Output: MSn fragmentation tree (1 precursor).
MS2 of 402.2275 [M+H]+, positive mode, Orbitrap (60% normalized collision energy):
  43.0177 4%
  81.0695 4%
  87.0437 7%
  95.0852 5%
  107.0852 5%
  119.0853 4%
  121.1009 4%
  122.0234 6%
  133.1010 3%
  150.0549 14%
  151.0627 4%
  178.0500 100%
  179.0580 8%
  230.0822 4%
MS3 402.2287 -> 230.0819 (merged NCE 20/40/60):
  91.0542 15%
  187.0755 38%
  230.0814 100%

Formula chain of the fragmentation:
C23H32NO5+ -(C10H20O2)-> C13H12NO3+
Proposed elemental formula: C23H31NO5
Chemotaxonomic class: Organoheterocyclic compounds > Isoindoles and derivatives > Isoindolines
Resolved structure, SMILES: CC1CCC2C(C)(C)C(O)C(O)CC2(C)C12Cc1c(O)cc3c(c1O2)CNC3=O
What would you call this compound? Chartarlactam J
